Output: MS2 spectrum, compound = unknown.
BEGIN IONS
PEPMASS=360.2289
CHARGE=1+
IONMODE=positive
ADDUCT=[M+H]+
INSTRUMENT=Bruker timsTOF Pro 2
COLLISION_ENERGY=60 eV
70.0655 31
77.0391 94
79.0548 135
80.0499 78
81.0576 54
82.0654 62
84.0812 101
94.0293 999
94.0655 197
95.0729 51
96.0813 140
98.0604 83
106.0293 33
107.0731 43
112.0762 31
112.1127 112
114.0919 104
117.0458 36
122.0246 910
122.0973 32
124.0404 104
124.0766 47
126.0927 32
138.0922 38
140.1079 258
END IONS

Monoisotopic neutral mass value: 359.2209. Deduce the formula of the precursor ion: C20H30N3O3+. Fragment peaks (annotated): 140.1079 C8H14NO+, 122.0246 C6H4NO2+, 94.0293 C5H4NO+. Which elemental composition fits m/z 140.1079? C8H14NO+. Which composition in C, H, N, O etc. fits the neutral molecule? C20H29N3O3. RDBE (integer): 8. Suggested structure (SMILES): O=C(NCC1CN(C2CC2)CCO1)c1ccnc(OC2CCCCC2)c1.
